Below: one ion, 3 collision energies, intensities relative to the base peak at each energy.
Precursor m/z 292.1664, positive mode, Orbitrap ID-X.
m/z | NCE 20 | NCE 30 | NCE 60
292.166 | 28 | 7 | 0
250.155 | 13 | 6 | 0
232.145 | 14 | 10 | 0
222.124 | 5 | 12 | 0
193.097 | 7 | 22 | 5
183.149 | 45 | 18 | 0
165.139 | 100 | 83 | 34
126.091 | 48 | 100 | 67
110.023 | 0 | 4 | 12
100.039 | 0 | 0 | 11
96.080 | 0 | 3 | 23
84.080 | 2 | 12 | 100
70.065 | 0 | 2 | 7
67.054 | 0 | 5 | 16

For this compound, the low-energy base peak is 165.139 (C10H17N2+) and the high-energy base peak is 84.080 (C5H10N+).
{"adduct": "[M+H]+", "formula": "C15H21N3O3", "smiles": "CC(=O)N(CC1CCCN1C(=O)Cc1ccon1)C1CC1"}
